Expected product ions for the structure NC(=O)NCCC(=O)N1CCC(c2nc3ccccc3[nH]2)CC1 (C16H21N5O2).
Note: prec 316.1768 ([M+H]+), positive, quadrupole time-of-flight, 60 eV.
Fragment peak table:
strong (>30%): 119.0612 [C7H7N2+] 185.1081 [C12H13N2+] 202.1337 [C12H16N3+]
medium (5-30%): 82.0656 [C5H8N+] 94.0655 [C6H8N+] 107.0611 [C6H7N2+] 156.0686 [C10H8N2+] 157.0759 [C10H9N2+] 159.0928 [C10H11N2+] 169.0765 [C11H9N2+] 170.0837 [C11H10N2+] 200.1179 [C12H14N3+]
